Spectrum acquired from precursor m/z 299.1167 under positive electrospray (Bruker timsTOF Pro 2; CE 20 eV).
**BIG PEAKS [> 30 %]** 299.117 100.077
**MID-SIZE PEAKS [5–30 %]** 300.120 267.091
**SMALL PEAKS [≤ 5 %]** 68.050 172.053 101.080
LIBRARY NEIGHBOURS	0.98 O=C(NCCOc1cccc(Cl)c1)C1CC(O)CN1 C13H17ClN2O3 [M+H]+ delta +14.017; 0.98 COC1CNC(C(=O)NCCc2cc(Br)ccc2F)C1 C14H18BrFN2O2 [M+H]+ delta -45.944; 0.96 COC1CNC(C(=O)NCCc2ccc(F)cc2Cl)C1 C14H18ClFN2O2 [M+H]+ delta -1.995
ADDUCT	[M+H]+
FORMULA	C14H19ClN2O3
SMILES	C(CNC(=O)C1CC(OC)CN1)Oc1ccc(Cl)cc1
